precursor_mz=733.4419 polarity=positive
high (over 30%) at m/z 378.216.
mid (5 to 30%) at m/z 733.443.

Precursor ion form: [2M+Na]+
What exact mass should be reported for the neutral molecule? 355.2260
Neutral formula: C21H29N3O2
Parent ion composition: C42H58N6NaO4+
MS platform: Bruker timsTOF Pro 2
CE: 20 eV
CCS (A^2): 261.9
